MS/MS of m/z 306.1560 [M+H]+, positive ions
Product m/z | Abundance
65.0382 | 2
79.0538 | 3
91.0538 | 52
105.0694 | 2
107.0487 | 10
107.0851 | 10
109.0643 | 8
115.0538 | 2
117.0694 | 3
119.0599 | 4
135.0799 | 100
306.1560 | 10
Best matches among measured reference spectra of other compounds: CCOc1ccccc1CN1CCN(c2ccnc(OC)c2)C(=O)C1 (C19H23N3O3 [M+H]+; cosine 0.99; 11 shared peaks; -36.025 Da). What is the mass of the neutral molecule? 305.1488. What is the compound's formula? C14H19N5O3. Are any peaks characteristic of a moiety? 91.0538 = benzyl/tropylium. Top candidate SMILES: CCOc1ccccc1CNCCNC(=O)c1nonc1N. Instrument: Orbitrap ID-X. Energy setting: stepped or merged NCE 15/20/60.
